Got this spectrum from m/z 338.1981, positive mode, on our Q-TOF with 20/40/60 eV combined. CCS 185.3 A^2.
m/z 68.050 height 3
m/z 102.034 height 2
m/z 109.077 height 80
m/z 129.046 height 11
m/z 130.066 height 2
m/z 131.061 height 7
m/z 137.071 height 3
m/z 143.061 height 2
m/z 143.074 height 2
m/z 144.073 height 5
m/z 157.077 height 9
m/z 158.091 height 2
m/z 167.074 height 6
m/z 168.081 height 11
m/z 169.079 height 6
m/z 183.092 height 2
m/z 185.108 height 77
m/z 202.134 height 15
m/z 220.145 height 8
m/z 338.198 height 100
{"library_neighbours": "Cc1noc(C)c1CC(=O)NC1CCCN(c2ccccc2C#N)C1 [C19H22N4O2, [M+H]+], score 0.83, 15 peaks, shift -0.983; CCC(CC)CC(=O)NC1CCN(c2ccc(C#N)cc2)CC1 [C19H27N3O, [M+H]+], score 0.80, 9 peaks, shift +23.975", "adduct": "[M+H]+", "formula": "C19H23N5O", "fragments": "202.134 C12H16N3+; 185.108 C12H13N2+; 168.081 C12H10N+; 129.046 C8H5N2+; 109.077 C6H9N2+", "smiles": "Cc1n[nH]c(C)c1CC(=O)NC1CCCN(c2ccccc2C#N)C1"}
